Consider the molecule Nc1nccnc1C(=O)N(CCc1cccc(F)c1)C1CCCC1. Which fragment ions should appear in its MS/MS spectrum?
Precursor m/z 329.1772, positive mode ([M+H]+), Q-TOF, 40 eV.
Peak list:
67.029;54
94.041;999
96.056;441
103.055;165
122.036;299 [C5H4N3O+]
123.061;479 [C8H8F+]
138.072;45 [C8H9FN+]
206.134;291 [C13H17FN+]
Collision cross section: 172.6
